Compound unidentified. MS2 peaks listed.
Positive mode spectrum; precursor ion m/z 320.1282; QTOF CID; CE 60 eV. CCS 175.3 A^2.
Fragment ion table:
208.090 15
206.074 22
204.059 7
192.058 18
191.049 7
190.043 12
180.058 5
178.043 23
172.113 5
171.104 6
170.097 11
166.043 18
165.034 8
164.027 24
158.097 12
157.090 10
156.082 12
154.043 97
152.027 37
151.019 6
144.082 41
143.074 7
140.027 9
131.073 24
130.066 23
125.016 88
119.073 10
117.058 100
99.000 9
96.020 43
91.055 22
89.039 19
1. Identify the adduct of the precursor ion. [M+H]+
2. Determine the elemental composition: C15H18ClN5O
3. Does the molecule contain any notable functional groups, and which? amide, aniline nitrogen, benzene ring, pyrrolidine, aryl chloride
4. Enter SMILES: Cc1ccc(Cl)cc1N1CCC(CNC(=O)c2c[nH]nn2)C1
5. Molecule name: N-{[1-(5-chloro-2-methylphenyl)pyrrolidin-3-yl]methyl}-1H-1,2,3-triazole-4-carboxamide
